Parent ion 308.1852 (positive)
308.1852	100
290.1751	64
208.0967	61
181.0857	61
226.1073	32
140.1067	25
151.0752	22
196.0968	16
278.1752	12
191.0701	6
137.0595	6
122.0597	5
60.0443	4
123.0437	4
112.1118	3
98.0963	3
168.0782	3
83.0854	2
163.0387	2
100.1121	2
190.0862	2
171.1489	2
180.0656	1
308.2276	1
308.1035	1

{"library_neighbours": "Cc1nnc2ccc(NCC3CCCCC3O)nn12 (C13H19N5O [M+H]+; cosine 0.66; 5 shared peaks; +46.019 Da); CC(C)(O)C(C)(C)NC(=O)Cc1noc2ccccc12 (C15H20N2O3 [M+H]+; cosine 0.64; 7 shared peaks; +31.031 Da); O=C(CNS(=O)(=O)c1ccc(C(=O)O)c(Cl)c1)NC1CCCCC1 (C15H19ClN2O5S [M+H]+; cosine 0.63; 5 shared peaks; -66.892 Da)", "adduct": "[M+H]+", "formula": "C17H25NO4", "fragments": "290.1751 C17H24NO3+, 278.1752 C16H24NO3+, 226.1073 C11H16NO4+, 208.0967 C11H14NO3+, 196.0968 C10H14NO3+, 181.0857 C10H13O3+, 151.0752 C9H11O2+, 140.1067 C8H14NO+", "smiles": "C1(NC(=O)COc2ccc(CO)cc2OCC)CCCCC1", "instrument": "Orbitrap ID-X", "collision_energy": "NCE 20"}
